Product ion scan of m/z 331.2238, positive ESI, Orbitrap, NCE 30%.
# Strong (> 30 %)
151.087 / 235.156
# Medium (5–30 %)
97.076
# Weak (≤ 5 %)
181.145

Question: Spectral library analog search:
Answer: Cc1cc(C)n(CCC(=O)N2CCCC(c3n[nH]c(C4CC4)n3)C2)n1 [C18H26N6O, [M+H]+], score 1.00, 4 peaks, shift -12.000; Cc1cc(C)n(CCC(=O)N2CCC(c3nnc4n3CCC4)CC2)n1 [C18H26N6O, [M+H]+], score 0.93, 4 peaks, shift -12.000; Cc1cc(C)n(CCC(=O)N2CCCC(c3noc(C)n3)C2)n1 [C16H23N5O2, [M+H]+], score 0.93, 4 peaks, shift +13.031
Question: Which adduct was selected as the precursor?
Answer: [M+H]+
Question: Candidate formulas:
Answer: C17H34N2S2 (+0.6 ppm), C17H26N6O (-0.9 ppm), C22H28F2 (+1.9 ppm); 8 CHNOPSFCl formulas within 5 ppm
Question: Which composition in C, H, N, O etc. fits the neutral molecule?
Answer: C17H26N6O
Question: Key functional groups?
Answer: amide, piperidine, pyrazole
Question: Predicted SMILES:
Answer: CCn1cnnc1C1CCN(C(=O)CCn2nc(C)cc2C)CC1
Question: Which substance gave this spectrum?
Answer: 3-(3,5-DIMETHYL-1H-PYRAZOL-1-YL)-1-[4-(4-ETHYL-4H-1,2,4-TRIAZOL-3-YL)PIPERIDIN-1-YL]PROPAN-1-ONE
